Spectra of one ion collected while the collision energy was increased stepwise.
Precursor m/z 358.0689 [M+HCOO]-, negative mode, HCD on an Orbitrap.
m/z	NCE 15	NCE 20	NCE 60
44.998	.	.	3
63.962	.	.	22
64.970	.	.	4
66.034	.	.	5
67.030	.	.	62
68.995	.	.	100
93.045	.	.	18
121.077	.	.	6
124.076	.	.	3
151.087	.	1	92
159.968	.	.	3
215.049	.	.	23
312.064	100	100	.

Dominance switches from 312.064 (C10H13F3N3O3S-) to 68.995 (CF3-) across the collision energy range.
FRAGMENTS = 312.064 C10H13F3N3O3S-; 151.087 C8H11N2O-; 93.045 C5H5N2-; 68.995 CF3-; 67.030 C3H3N2-; 63.962 O2S-
FORMULA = C10H14F3N3O3S
SMILES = O1CCC(n2cc(S(=O)(=O)NCC(F)(F)F)cn2)CC1
